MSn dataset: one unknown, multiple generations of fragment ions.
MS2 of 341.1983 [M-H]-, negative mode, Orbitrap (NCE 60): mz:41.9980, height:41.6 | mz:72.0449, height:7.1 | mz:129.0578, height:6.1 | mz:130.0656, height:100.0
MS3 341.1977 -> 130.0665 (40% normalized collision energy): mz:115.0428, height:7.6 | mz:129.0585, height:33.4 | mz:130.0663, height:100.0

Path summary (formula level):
C19H25N4O2- -(C10H17N3O2)-> C9H8N-
Assigned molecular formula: C19H26N4O2
Proposed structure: C1(N(C)C(C)=O)CCN(C(=O)NCCc2cccc3[nH]ccc23)CC1
